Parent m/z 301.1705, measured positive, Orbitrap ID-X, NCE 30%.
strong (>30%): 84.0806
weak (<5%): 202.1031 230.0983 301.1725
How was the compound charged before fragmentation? [M+H]+
Formulas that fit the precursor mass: C8H19F3N8O (-0.6 ppm), C18H21FN2O (-1.9 ppm), C13H24N4O2S (+4.1 ppm), C20H25Cl (-4.2 ppm); 10 CHNOPSFCl formulas within 5 ppm
Elemental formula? C18H21FN2O
Loss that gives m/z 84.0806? C13H12FNO
Class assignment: Organoheterocyclic compounds > Pyrroles > Substituted pyrroles
Anyone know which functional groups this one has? ketone; tertiary amine; benzene ring; pyrrolidine; aryl fluoride
SMILES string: Cc1cc(C(=O)CN2CCCC2)c(C)n1-c1ccc(F)cc1
